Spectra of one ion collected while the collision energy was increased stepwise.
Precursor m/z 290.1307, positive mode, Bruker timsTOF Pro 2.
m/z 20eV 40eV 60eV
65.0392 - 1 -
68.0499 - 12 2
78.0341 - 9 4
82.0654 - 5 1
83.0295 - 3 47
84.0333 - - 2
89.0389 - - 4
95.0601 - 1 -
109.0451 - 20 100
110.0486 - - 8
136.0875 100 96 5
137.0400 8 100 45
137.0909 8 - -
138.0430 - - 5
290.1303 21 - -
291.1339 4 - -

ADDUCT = [M+H]+
FRAGMENTS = 137.0400 C8H6FO+, 109.0451 C7H6F+
FORMULA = C15H16FN3O2
SMILES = Cc1ccc(C(=O)OCc2nnc(C)n2C2CC2)c(F)c1
NAME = (4-cyclopropyl-5-methyl-4H-1,2,4-triazol-3-yl)methyl 2-fluoro-4-methylbenzoate
